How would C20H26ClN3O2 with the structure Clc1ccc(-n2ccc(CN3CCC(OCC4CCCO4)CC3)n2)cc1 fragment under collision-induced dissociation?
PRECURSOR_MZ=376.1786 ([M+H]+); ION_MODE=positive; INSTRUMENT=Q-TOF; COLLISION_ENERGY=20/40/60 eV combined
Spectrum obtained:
376.180 [0.75] 274.111 [0.15] 191.038 [1.00] 164.027 [0.04] 156.069 [0.11]
155.062 [0.05] 151.019 [0.06] 150.011 [0.05] 129.058 [0.05] 111.000 [0.03]
